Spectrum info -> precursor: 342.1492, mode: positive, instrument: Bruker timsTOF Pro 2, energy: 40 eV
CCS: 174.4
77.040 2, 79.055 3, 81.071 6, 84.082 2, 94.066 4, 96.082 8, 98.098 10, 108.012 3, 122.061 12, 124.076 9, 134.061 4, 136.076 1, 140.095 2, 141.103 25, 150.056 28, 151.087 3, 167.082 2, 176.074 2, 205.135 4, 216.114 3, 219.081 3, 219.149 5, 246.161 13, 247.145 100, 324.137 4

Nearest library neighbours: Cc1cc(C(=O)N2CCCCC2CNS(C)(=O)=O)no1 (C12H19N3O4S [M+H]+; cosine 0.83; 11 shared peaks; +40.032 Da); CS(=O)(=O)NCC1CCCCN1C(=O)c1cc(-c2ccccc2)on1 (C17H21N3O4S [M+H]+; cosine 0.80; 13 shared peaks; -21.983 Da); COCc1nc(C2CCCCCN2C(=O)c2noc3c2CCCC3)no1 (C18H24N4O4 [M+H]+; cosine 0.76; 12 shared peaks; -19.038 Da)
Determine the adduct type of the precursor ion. [M+H]+
Formulas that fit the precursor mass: C12H21F6NO3 (-1.9 ppm), C15H23N3O4S (+2.9 ppm), C11H25FN5O2PS (-9.2 ppm); 54 CHNOPSFCl formulas within 10 ppm
What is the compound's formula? C15H23N3O4S
Product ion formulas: 247.145 C14H19N2O2+, 246.161 C14H20N3O+, 150.056 C8H8NO2+, 141.103 C7H13N2O+, 122.061 C7H8NO+
Which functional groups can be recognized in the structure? amide, sulfonamide, piperidine
Identify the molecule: N-{[1-(4,5,6,7-tetrahydro-1,2-benzoxazole-3-carbonyl)piperidin-2-yl]methyl}methanesulfonamide
Structure, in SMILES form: CS(=O)(=O)NCC1CCCCN1C(=O)c1noc2c1CCCC2
